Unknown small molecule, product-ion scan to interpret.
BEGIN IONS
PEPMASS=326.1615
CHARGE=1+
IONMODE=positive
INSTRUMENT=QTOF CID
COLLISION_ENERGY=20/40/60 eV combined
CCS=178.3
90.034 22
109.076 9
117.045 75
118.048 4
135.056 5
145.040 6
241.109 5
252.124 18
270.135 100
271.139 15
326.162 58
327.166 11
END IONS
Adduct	[M+H]+
Neutral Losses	C3H6O2 (C3H6O2 (methyl acetate or propionic acid)) to 252.124
Formula	C17H19N5O2
Smiles	CCc1nc(C2CCCN(C(=O)c3ccc(C#N)c(C)n3)C2)no1
